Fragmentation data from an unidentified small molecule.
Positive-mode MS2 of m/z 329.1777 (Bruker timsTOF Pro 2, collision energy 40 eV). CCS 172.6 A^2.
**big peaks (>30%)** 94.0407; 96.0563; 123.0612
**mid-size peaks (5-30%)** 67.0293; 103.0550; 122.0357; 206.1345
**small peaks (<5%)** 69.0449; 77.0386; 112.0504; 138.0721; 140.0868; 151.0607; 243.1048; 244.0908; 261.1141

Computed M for [M+H]+: 329.1777 - 1.0073 = 328.1704
Taking C18H21FN4O from the 40 candidates at 10 ppm (+1.5 ppm error, RDBE 10).
Fragment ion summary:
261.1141 C13H14FN4O+, loss of C5H8
243.1048 C13H12FN4+, loss of C5H10O
206.1345 C13H17FN+, loss of C5H5N3O
138.0721 C8H9FN+, loss of C10H13N3O
123.0612 C8H8F+, loss of C10H14N4O
122.0357 C5H4N3O+, loss of C13H18FN
Candidate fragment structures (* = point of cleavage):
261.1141 *N(CCc1cccc(F)c1)C(=O)c1nccnc1N
206.1345 *N(CCc1cccc(F)c1)C1CCCC1
138.0721 *N(*)CCc1cccc(F)c1
123.0612 *CCc1cccc(F)c1
All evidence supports C18H21FN4O with the connectivity Nc1nccnc1C(=O)N(CCc1cccc(F)c1)C1CCCC1.
Alternative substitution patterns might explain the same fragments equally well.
